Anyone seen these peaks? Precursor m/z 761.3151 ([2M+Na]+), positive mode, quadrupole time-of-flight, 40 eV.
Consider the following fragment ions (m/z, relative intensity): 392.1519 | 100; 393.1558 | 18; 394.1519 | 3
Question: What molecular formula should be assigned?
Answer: C19H23N5OS
Question: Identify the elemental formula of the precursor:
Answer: C38H46N10NaO2S2+
